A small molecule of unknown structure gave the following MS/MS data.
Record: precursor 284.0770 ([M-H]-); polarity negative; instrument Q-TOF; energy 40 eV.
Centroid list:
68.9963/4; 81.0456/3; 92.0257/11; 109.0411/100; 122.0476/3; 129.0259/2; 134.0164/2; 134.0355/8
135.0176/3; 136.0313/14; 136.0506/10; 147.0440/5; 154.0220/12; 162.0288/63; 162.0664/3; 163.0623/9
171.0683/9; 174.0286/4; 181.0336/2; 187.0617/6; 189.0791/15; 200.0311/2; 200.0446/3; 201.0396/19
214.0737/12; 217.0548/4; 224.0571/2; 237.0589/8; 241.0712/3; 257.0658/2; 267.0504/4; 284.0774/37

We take [M-H]-, so the intact neutral weighs 284.0770 + 1.0073 = 285.0843 Da.
For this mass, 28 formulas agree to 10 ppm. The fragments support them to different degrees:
C11H10F3N5O +1.9 ppm, 99%
C8H11F4N5O2 -2.1 ppm, 79%
C9H15F3N3O2P -3.9 ppm, 85%
C8H17ClFN5OS +5.8 ppm, 77%
C7H17FN5O2PS +6.4 ppm, 85%
Formula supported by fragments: C11H10F3N5O, +1.9 ppm, RDBE 8.
Top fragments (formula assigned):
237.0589 C10H7F2N4O-, loss of CH2FN
214.0737 C10H8N5O-, loss of CHF3
187.0617 C9H7N4O-, loss of C2H2F3N
162.0288 C5H3F3N3-, loss of C6H6N2O
154.0220 C6H2F2N3-, loss of C5H7FN2O
136.0506 C6H6N3O-, loss of C5H3F3N2
136.0313 C6H3FN3-, loss of C5H6F2N2O
109.0411 C5H5N2O-, loss of C6H4F3N3
92.0257 C4H2N3-, loss of C7H7F3N2O
Fragmentation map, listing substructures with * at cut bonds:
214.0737 *c1ccnc(NCc2nc(C)cc(=O)[nH]2)n1
162.0288 *Nc1nccc(C(F)(F)F)n1
136.0506 *NCc1nc(C)cc(=O)[nH]1
109.0411 *c1nc(C)cc(=O)[nH]1
So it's Cc1cc(=O)[nH]c(CNc2nccc(C(F)(F)F)n2)n1, which fits C11H10F3N5O.
